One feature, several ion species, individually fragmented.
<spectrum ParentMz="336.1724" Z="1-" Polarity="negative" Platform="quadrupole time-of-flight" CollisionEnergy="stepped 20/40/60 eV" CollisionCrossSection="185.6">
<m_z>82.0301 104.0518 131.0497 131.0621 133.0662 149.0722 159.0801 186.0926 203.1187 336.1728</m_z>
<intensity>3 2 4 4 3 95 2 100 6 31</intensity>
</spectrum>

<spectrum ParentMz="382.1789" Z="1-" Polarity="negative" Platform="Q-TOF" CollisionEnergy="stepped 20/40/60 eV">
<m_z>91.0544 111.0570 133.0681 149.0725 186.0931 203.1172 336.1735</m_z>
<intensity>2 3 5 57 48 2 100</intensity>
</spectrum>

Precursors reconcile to 337.1797 from 336.1724 as [M-H]-; 337.1807 from 382.1789 as [M+HCOO]-.
Formula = C20H23N3O2
Fragments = from the [M-H]- precursor, 203.1187 C12H15N2O-; 186.0926 C12H12NO-; 149.0722 C8H9N2O-; 131.0621 C8H7N2-; 131.0497 C9H7O-
Smiles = c1cccc(CC(NC(=O)CCc2ccncc2)C(=O)NC2CC2)c1
